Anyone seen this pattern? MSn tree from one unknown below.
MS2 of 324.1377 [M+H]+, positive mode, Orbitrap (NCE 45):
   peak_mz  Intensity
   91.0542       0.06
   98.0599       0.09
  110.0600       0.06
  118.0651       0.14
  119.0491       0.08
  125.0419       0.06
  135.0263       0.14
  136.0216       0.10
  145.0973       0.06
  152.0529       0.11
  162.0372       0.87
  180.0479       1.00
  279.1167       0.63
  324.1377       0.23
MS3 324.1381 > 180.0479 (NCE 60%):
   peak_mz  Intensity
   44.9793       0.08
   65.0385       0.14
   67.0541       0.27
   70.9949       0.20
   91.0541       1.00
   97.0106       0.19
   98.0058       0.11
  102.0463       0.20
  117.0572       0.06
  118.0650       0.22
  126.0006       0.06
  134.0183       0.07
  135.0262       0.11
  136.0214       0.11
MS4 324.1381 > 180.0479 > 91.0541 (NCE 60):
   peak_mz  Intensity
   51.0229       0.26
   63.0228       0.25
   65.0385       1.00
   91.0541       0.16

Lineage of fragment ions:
C15H22N3O3S+ -(C6H12N2O2)-> C9H10NOS+
Q: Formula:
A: C15H21N3O3S
Q: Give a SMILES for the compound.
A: c1nc(C2CCCC2)c(C(=O)N2CCC(O)(C(N)=O)CC2)s1
